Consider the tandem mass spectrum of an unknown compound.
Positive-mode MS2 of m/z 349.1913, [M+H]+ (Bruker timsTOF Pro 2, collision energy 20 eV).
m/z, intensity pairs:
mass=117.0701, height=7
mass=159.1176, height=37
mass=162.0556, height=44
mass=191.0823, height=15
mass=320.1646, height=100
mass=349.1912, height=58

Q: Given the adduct [M+H]+, what is the neutral mass? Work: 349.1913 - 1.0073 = 348.1840 Da.
Candidates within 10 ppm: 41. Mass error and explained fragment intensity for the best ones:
C22H24N2O2 +0.7 ppm, 100%
C15H24N8S -1.3 ppm, 100%
C17H25ClN6 +3.2 ppm, 100%
Tied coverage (C22H24N2O2 / C15H24N8S). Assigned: C22H24N2O2 | +0.7 ppm | RDBE 12
Main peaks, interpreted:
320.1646 C21H22NO2+, loss of CH3N
191.0823 C10H11N2O2+, loss of C12H14
162.0556 C9H8NO2+, loss of C13H17N
159.1176 C12H15+, loss of C10H10N2O2
117.0701 C9H9+, loss of C13H16N2O2
Each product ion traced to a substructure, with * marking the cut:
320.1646 *C(=O)c1ccccc1C(*)C(=O)NCC1(C)CCCc2ccccc21
191.0823 *NC(=O)C1CNC(=O)c2ccccc21
159.1176 *CC1(C)CCCc2ccccc21
117.0701 *CCCc1ccccc1*
Correct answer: CC1(CNC(=O)C2CNC(=O)c3ccccc32)CCCc2ccccc21 with formula C22H24N2O2
